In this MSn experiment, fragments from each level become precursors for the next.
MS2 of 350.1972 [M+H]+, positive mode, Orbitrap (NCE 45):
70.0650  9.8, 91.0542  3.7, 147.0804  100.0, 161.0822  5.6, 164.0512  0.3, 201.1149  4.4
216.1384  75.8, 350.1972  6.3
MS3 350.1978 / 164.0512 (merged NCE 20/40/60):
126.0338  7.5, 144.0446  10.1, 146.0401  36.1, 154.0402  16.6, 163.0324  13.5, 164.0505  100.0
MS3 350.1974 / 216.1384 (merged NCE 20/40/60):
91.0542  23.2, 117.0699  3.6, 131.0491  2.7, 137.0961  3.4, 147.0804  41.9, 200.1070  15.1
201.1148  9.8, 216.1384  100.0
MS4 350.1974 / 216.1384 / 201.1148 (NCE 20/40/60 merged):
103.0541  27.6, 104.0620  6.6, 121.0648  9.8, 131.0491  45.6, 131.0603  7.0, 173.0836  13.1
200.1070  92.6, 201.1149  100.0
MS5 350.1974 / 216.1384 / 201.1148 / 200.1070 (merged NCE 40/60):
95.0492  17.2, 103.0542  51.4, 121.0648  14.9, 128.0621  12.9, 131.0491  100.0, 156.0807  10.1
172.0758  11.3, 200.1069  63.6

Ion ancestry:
C20H24N5O+, minus C6H6N4 gives C14H18NO+, minus CH3 gives C13H15NO+, minus H gives C13H14NO+
- Formula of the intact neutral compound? C20H23N5O
- Any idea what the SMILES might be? c1cc(C(=O)N2CCN(c3cccc4nncn34)CC2)ccc1C(C)C
